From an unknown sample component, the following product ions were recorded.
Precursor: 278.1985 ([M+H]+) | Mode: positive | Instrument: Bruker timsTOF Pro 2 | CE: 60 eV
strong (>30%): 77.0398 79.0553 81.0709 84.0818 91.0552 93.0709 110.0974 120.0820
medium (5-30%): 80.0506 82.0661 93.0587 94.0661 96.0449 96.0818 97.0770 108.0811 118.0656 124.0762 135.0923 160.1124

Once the [M+H]+ adduct is accounted for, M = 278.1985 - 1.0073 = 277.1912 Da.
My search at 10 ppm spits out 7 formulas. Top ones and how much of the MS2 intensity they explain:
C11H24FN5O2 -0.6 ppm, 90%
C12H28N3O2P -2.5 ppm, 40%
C14H23N5O +3.5 ppm, 100%
C11H27N5OS -8.7 ppm, 38%
Since C14H23N5O explains more fragment intensity than any rival, it was chosen (+3.5 ppm, RDBE 6).
How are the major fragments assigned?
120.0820 C8H10N+, loss of C6H14N4O
110.0974 C7H12N+, loss of C7H12N4O
93.0709 C7H9+, loss of C7H15N5O
91.0552 C7H7+, loss of C7H17N5O
81.0709 C6H9+, loss of C8H15N5O
79.0553 C6H7+, loss of C8H17N5O
77.0398 C6H5+, loss of C8H19N5O
Confirmed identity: 2-(1,5-diethyl-1H-1,2,3-triazole-4-carbonyl)-octahydrocyclopenta[c]pyrrol-3a-amine, C14H23N5O, CCc1c(C(=O)N2CC3CCCC3(N)C2)nnn1CC
Stereochemistry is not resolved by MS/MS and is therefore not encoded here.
